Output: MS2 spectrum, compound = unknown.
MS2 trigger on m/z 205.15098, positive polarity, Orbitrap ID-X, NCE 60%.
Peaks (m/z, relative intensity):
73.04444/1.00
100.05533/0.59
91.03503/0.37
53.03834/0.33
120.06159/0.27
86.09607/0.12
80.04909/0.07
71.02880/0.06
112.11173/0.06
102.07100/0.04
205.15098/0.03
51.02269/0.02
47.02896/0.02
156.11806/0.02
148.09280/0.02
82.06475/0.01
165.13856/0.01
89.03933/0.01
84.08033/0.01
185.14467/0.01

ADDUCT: [M+H]+
FORMULA: C10H18F2N2
NAME: 3',3'-Difluoro-1,4'-bipiperidine
SMILES: FC1(F)CNCCC1N1CCCCC1
